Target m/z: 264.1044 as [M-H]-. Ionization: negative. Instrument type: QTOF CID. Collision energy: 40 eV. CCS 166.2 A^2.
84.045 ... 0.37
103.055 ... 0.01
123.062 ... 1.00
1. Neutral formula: C14H16FNO3
2. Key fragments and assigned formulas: 123.062 C8H8F-; 84.045 C4H6NO-
3. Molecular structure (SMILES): Cc1cc(F)ccc1CCNC(=O)C1(C(=O)O)CC1
